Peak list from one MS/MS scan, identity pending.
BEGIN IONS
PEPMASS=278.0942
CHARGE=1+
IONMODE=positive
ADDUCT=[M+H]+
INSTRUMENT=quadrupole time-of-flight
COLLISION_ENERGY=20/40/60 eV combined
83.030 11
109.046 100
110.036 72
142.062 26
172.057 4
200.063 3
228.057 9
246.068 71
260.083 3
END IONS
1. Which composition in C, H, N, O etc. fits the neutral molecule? C13H12FN3O3
2. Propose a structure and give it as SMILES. COC(=O)c1n[nH]cc1NC(=O)Cc1cccc(F)c1
